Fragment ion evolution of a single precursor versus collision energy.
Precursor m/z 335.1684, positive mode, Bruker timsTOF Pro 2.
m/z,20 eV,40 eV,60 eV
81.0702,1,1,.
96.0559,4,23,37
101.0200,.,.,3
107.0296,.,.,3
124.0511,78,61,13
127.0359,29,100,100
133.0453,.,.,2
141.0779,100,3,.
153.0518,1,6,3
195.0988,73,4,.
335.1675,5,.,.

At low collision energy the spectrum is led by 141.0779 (C5H9N4O+); at high energy, 127.0359 (C7H5F2+) takes over.
{"adduct": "[M+H]+", "fragments": "195.0988 C12H13F2+, 141.0779 C5H9N4O+, 127.0359 C7H5F2+, 124.0511 C5H6N3O+, 96.0559 C4H6N3+", "formula": "C17H20F2N4O", "smiles": "O=C(CCc1nnc[nH]1)NC1(c2ccc(F)cc2F)CCCCC1"}
